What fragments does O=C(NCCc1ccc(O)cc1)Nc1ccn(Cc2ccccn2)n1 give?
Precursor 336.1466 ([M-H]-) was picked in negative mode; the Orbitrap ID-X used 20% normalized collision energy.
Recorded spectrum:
m/e	41.998	94.041	119.050	136.076	162.056	173.083	179.082	336.146
rel_int	21	4	17	100	15	22	6	30
